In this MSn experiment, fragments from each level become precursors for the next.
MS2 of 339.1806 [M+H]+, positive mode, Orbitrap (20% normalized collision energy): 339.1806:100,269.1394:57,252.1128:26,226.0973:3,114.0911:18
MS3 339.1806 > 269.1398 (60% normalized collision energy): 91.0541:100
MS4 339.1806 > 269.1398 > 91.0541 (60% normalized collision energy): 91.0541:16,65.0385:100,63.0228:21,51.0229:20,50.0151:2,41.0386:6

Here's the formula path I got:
C19H23N4O2+ -(C4H6O)-> C15H17N4O+ -(C8H10N4O)-> C7H7+
What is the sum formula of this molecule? C19H22N4O2. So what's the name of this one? N-(2-{1-BENZYL-2-OXO-1H,2H,3H-IMIDAZO[4,5-B]PYRIDIN-3-YL}ETHYL)BUTANAMIDE. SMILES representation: CCCC(=O)NCCn1c(=O)n(Cc2ccccc2)c2cccnc21.
